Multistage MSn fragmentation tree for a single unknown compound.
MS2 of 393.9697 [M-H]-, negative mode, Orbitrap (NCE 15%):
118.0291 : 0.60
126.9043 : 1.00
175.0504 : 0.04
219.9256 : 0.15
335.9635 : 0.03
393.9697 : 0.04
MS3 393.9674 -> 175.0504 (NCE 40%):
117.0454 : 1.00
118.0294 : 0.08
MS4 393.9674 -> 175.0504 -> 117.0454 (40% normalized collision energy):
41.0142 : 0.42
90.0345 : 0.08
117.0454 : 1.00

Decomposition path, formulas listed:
C14H9IN3O3- -(C5H2INO)-> C9H7N2O2- -(C2H2O2)-> C7H5N2-
formula: C14H10IN3O3
smiles: N#Cc1ccccc1OCC(=O)NN=Cc1ccc(I)o1
